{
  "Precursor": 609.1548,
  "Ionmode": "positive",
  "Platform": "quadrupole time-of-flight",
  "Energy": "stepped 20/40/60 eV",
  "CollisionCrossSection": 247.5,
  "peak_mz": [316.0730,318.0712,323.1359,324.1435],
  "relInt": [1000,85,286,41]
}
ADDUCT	[2M+Na]+
FORMULA	C13H15N3O3S
